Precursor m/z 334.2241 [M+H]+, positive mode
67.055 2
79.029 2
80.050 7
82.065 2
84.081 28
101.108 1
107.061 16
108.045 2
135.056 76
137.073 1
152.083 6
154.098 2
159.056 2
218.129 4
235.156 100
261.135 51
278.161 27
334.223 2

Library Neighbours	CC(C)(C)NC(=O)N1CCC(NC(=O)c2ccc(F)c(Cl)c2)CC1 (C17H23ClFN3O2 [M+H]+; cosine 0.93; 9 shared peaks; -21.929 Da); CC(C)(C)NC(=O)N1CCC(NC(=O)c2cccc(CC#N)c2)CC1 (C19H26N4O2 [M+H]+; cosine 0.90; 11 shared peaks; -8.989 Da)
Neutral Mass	333.2165
Formula	C17H27N5O2
Precursor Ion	C17H28N5O2+
Smiles	CCc1ncncc1C(=O)NC1CCN(C(=O)NC(C)(C)C)CC1
Instrument	Bruker timsTOF Pro 2
Collision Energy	stepped 20/40/60 eV
Ccs	183.6
